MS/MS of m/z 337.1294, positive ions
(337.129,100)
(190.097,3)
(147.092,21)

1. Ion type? [M+H]+
2. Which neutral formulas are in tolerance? C18H16N4O3 (-0.3 ppm), C11H21F4N2O3P (-1.4 ppm), C15H25FO3S2 (-2.4 ppm); 34 CHNOPSFCl formulas within 5 ppm
3. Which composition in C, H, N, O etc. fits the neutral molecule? C18H16N4O3
4. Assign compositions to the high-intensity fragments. 190.097 C10H12N3O+, 147.092 C9H11N2+
5. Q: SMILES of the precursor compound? O=C(NN=Cc1ccc2c(c1)OCO2)c1c(C)nc2cc(C)ccn12
6. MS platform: Orbitrap ID-X
7. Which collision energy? NCE 20%
